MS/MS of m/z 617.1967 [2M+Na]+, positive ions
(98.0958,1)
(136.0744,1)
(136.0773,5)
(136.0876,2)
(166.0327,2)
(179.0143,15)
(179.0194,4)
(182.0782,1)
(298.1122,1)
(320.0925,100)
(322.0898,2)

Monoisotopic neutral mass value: 297.1035. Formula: C14H19NO4S. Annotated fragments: 320.0925 C14H19NNaO4S+; 136.0773 C8H10NO+. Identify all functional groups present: carboxylic acid, amide, thiophene. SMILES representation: Cc1ccc(CC(=O)N(CC(=O)O)C2CCOCC2)s1. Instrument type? Bruker timsTOF Pro 2. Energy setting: stepped 20/40/60 eV. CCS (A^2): 238.6.
